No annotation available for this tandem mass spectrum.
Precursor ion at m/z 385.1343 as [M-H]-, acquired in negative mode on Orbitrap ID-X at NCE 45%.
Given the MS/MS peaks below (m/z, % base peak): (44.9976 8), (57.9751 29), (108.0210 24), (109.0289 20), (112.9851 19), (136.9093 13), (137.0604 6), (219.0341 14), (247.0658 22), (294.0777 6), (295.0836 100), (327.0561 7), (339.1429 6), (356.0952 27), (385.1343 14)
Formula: C19H22N4O3S
Smiles: CCOc1cc(C2C3=C(CCCC3=O)Nc3nc(SCC)nn32)ccc1O
Name: 9-(3-ethoxy-4-hydroxyphenyl)-2-(ethylsulfanyl)-5,6,7,9-tetrahydro[1,2,4]triazolo[5,1-b]quinazolin-8(4H)-one
